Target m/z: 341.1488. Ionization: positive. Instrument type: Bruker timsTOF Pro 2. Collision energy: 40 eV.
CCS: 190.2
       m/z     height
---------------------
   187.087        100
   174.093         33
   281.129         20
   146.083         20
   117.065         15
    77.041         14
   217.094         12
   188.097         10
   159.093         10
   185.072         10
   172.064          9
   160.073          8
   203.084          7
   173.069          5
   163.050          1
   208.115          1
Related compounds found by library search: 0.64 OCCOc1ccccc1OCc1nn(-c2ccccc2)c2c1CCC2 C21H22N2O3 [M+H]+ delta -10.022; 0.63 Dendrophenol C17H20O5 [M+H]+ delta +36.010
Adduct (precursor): [M+H]+
What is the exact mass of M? 340.1423
Formulas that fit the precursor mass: C19H20N2O4 (-2.3 ppm), C13H25ClN2O6 (+4.1 ppm), C22H19F3 (-6.9 ppm); 62 CHNOPSFCl formulas within 10 ppm
State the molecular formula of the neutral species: C19H20N2O4
Index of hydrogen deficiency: 11
Which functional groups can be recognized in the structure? amide, lactam, methoxy, benzene ring
Putative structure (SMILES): c1c(NC(=O)COc2ccccc2)ccc2c1CCC(=O)N2COC
What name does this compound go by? N-[1-(methoxymethyl)-2-oxo-1,2,3,4-tetrahydroquinolin-6-yl]-2-phenoxyacetamide
